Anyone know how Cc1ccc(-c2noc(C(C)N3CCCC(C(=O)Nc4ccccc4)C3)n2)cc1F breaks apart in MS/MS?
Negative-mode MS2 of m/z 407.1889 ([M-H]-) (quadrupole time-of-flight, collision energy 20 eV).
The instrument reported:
{"peak_list": [[92.0501, 7, "C6H6N-"], [92.0530, 5], [108.0458, 4, "C6H6NO-"], [203.1179, 24, "C12H15N2O-"], [203.1229, 8], [203.1285, 3], [229.1344, 100, "C14H17N2O-"], [230.1443, 3], [272.1403, 44], [407.1877, 95, "C23H24FN4O2-"]]}
